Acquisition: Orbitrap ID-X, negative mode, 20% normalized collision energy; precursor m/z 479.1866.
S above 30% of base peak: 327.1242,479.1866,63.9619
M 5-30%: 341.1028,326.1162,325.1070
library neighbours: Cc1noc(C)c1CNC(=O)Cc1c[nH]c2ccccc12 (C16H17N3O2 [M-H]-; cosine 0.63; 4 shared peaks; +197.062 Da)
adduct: [M-H]-
candidate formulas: C19H35ClF2O9 (+0.2 ppm), C31H28O5 (+0.4 ppm), C24H28N6O3S (-1.0 ppm), C25H34Cl2N2O3 (-1.6 ppm), C26H37ClO2S2 (+3.2 ppm); 145 CHNOPSFCl formulas within 5 ppm
formula: C24H28N6O3S
fragments: 63.9619 O2S-
rdbe: 14
groups: tertiary amine, aniline nitrogen, sulfonamide, benzene ring, indole, pyrimidine
smiles: Cc1cc2cc(Oc3ccnc(Nc4cccc(CS(=O)(=O)NCCN(C)C)c4)n3)ccc2[nH]1
name: Sulfatinib
